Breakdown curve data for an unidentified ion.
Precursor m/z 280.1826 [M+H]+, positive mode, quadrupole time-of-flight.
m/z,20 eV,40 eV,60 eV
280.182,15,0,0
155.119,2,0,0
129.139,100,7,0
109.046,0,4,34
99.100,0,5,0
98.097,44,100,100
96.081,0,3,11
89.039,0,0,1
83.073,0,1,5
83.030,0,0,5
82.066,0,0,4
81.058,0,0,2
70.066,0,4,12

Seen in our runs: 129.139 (C7H17N2+) tops the low-energy scan, 98.097 (C6H12N+) tops the high-energy scan.
1. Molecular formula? C15H22FN3O
2. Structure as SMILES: CN1CCC(N(C)C(=O)NCc2ccccc2F)CC1
